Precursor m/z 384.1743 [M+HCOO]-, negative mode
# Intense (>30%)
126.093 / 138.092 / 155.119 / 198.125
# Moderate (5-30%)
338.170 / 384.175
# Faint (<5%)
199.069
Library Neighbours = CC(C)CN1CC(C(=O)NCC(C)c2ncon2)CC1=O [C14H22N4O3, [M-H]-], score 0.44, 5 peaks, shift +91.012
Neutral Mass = 339.1758
Formula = C17H23F2N3O2
Precursor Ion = C18H24F2N3O4-
Fragments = 198.125 C9H16N3O2-, 155.119 C8H15N2O-, 138.092 C8H12NO-
Smiles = O=C(CCNC(=O)NCCc1cc(F)cc(F)c1)NC1CCCC1
Instrument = Bruker timsTOF Pro 2
Collision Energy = stepped 20/40/60 eV
Ccs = 192.0
